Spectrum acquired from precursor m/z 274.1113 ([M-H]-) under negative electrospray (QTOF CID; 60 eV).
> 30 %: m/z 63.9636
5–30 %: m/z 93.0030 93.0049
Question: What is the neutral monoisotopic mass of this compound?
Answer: 275.1191
Question: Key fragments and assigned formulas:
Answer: 93.0030 C2H5O2S-; 63.9636 O2S-
Question: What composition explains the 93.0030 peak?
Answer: C2H5O2S-
Question: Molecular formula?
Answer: C12H21NO4S
Question: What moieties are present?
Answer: amide, sulfone
Question: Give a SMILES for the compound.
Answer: CC(C(=O)NC1CCCC1)S(=O)(=O)C1CCOC1
